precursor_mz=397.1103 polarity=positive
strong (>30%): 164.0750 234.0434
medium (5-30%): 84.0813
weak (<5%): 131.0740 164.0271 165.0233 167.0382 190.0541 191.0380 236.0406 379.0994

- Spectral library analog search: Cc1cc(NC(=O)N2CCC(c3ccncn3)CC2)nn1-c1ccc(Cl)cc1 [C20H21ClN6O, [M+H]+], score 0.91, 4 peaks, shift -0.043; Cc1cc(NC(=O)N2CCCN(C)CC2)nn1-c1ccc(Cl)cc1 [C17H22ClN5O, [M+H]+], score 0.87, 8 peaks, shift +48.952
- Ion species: [M+H]+
- Give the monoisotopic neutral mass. 396.1023
- Formula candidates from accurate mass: C17H21ClN4O3S (+1.9 ppm), C17H24ClF2O4P (-9.7 ppm), C19H16N4O6 (-10.0 ppm); 199 CHNOPSFCl formulas within 10 ppm
- Neutral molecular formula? C17H21ClN4O3S
- Precursor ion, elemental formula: C17H22ClN4O3S+
- Compute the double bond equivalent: 9
- Which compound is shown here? N-[1-(3-chlorophenyl)-5-methyl-1H-pyrazol-3-yl]-3-(methanesulfonylmethyl)pyrrolidine-1-carboxamide
- Best-matching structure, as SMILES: Cc1cc(NC(=O)N2CCC(CS(C)(=O)=O)C2)nn1-c1cccc(Cl)c1
- Instrument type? Bruker timsTOF Pro 2
- Collision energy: 40 eV
- CCS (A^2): 197.4
